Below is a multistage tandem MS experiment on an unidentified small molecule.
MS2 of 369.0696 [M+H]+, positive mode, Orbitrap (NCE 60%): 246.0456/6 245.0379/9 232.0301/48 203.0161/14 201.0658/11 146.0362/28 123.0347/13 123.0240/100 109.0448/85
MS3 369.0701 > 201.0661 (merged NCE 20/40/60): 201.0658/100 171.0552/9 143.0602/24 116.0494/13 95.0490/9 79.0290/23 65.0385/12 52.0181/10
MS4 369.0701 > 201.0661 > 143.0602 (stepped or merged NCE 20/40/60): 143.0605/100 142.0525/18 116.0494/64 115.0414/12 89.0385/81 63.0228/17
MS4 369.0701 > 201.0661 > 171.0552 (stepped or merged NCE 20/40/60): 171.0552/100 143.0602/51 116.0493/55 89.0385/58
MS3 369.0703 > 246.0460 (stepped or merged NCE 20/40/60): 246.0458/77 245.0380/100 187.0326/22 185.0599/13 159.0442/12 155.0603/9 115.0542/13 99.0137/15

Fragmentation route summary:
C19H14FN2O3S+ -(C8H5FOS)-> C11H9N2O2+ -(C2H2O2)-> C9H7N2+
C19H14FN2O3S+ -(C8H5FOS)-> C11H9N2O2+ -(CH2O)-> C10H7N2O+
C19H14FN2O3S+ -(C7H4FO)-> C12H10N2O2S+
Formula: C19H13FN2O3S
Smiles: O=C(CSc1ccc(-c2ccc3c(c2)OCO3)nn1)c1ccc(F)cc1
